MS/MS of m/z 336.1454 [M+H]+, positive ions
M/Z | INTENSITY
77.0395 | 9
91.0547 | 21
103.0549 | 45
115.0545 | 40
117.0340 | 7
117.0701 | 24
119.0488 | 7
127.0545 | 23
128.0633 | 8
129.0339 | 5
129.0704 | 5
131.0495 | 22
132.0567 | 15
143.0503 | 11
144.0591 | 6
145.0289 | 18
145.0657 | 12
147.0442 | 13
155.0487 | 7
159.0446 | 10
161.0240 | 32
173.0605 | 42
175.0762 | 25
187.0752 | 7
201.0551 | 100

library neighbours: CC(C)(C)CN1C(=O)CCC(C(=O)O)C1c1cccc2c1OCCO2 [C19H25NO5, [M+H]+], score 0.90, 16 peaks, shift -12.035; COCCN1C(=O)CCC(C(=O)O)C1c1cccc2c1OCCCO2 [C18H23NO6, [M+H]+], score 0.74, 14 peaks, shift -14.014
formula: C17H21NO6
smiles: COCCN1C(=O)CCC(C(=O)O)C1c1cccc2c1OCCO2
instrument: Bruker timsTOF Pro 2
collision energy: 60 eV
